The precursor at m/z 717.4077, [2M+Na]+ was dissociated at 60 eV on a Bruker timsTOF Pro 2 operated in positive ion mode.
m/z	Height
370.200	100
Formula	C20H29NO4
